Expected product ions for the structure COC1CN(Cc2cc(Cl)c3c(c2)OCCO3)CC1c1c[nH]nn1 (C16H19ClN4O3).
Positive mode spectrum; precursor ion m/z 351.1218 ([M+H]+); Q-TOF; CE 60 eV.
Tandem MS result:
Abundant (> 30 %):
157.006 [C7H6ClO2+] / 183.021 [C9H8ClO2+] / 91.054 [C7H7+] / 155.026 [C8H8ClO+]
Less abundant (5–30 %):
111.000 [C6H4Cl+] / 75.023 [C6H3+] / 165.011 [C9H6ClO+] / 138.995 [C7H4ClO+] / 102.046 [C8H6+]
